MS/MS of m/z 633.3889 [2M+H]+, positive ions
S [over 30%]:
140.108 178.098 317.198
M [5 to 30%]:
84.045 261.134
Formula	C17H24N4O2
Fragments	317.198 C17H25N4O2+, 261.134 C13H17N4O2+, 178.098 C9H12N3O+, 140.108 C8H14NO+, 84.045 C4H6NO+
Smiles	C=CCNC(=O)c1ccc(NC2CC(=O)N(C(C)(C)C)C2)nc1
Instrument	Bruker timsTOF Pro 2
Collision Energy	40 eV
Ccs	253.6
